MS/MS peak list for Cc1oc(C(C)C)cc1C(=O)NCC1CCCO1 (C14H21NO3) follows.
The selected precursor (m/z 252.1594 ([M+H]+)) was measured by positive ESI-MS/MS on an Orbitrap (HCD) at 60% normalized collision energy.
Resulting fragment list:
intense, over 30%: 43.0177 151.0753 | moderate, 5 to 30%: 79.0539 81.0696 105.0696 109.0646
